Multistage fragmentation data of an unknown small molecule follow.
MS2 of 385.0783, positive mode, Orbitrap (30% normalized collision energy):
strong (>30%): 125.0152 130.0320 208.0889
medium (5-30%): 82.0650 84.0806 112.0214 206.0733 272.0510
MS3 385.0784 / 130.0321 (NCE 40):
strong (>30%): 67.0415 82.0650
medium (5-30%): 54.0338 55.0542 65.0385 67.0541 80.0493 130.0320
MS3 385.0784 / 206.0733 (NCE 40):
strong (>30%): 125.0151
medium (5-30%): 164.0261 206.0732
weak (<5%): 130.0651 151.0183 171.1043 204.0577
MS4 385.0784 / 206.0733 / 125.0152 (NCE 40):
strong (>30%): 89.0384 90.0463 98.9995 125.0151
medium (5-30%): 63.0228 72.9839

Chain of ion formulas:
C17H19ClFN2O3S+, minus C12H11ClFNO2 gives C5H8NOS+
adduct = [M+H]+
formula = C17H18ClFN2O3S
smiles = O=S(=O)(Cc1cccc(Cl)c1)N1CCC(COc2ccc(F)cn2)C1
